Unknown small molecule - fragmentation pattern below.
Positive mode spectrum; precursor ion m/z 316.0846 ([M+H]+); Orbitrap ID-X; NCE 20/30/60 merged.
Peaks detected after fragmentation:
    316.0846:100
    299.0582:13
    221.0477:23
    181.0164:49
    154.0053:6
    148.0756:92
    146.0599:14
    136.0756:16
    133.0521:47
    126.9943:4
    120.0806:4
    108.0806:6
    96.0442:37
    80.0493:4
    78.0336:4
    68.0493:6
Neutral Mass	315.0775
Precursor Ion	C16H15ClN3O2+
Formula	C16H14ClN3O2
Rdbe	11
Smiles	Clc1ccc2oc(N3CC(COc4cccnc4)C3)nc2c1
